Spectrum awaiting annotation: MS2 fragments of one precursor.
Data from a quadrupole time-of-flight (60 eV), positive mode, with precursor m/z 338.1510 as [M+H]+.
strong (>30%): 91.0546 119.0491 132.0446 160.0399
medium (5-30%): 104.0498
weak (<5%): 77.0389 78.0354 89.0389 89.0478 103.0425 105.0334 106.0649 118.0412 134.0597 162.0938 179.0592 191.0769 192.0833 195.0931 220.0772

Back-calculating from [M+H]+, 338.1510 - 1.0073 yields a neutral mass of 337.1437 Da.
48 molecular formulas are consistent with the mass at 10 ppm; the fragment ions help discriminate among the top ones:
C16H20FN3O4 -0.2 ppm, 100%
C12H19N9OS +1.2 ppm, 99%
C19H19N3O3 +3.2 ppm, 100%
C12H16FN9O2 +7.8 ppm, 100%
Candidate C19H19N3O3 preferred (+3.2 ppm, RDBE 12); candidates such as C16H20FN3O4 achieve the same coverage only with more heteroatom kinds.
Peak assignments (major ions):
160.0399 C9H6NO2+, loss of C10H14N2O
132.0446 C8H6NO+, loss of C11H14N2O2
119.0491 C8H7O+, loss of C11H13N3O2
104.0498 C7H6N+, loss of C12H14N2O3
91.0546 C7H7+, loss of C12H13N3O3; benzyl/tropylium
Each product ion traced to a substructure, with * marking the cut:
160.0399 *C(=O)c1ccc2c(c1)CC(=O)N2
132.0446 *c1ccc2c(c1)CC(=O)N2
119.0491 *Cc1cccc(C(*)=O)c1
104.0498 *NCc1cccc(*)c1
The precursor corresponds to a C19H19N3O3 species with structure CCNC(=O)c1cccc(CNC(=O)c2ccc3c(c2)CC(=O)N3)c1.
